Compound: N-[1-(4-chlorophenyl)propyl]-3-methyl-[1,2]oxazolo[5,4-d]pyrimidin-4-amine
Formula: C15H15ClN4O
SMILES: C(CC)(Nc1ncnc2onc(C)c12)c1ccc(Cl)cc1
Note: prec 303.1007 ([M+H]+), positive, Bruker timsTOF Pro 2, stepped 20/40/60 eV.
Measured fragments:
strong (>30%): 125.016 [C7H6Cl+] 151.062 [C6H7N4O+]
medium (5-30%): 107.025 124.051 153.047 [C9H10Cl+] 303.102 [C15H16ClN4O+]
weak (<5%): 79.030 89.040 [C7H5+]
